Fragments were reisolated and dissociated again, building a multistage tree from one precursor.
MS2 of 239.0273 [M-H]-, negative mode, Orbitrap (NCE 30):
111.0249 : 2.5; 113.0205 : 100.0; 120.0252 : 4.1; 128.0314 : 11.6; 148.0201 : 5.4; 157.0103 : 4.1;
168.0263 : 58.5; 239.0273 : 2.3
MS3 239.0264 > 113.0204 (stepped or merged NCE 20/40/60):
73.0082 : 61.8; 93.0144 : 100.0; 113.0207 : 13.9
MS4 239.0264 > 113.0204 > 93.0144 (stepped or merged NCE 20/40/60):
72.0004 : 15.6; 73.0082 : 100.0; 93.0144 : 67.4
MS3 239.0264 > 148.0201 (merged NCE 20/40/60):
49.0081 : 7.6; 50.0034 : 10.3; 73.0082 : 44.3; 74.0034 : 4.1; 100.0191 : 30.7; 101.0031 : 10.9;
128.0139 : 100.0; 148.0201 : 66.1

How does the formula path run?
C10H5F2N2O3- -(C4H2N2O3)-> C6H3F2- -(FH)-> C6H2F-
{"formula": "C10H6F2N2O3", "smiles": "O=C(O)c1nn(-c2ccc(F)cc2F)cc1O"}
